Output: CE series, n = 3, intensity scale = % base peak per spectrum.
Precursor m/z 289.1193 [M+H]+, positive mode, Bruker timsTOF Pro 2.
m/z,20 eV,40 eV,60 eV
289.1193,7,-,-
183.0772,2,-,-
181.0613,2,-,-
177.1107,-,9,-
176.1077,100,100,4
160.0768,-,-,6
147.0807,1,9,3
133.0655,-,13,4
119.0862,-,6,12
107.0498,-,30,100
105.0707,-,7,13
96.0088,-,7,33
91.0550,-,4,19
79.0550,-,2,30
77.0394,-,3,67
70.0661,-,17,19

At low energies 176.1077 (C11H14NO+) dominates the spectrum; 107.0498 (C7H7O+) does so at high energies.
1. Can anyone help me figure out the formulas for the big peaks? 176.1077 C11H14NO+; 133.0655 C9H9O+; 119.0862 C9H11+; 107.0498 C7H7O+; 105.0707 C8H9+; 96.0088 C4H2NO2+; 91.0550 C7H7+; 79.0550 C6H7+
2. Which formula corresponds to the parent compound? C15H16N2O4
3. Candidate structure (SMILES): CC1CN(Cc2nc(C(=O)O)co2)Cc2ccccc2O1
